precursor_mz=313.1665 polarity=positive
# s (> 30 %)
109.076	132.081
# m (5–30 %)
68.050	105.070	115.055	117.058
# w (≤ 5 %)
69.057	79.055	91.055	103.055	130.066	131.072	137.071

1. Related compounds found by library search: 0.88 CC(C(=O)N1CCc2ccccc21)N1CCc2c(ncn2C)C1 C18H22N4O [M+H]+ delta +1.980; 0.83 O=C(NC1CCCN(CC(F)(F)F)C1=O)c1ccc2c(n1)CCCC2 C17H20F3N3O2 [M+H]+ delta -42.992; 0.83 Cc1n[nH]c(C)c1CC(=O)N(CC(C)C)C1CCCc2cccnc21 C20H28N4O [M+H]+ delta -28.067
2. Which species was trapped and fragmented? [M+H]+
3. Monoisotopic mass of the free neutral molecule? 312.1586
4. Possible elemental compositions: C10H20N10S (-0.3 ppm), C17H20N4O2 (+1.9 ppm), C13H25FO7 (+2.5 ppm); 32 CHNOPSFCl formulas within 10 ppm
5. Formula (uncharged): C17H20N4O2
6. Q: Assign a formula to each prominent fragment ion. 132.081 C9H10N+, 109.076 C6H9N2+, 105.070 C8H9+
7. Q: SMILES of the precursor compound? Cc1n[nH]c(C)c1CC(=O)N1CCc2ccccc2C1C(N)=O
8. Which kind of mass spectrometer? Bruker timsTOF Pro 2
9. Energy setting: 60 eV
10. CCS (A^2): 179.2
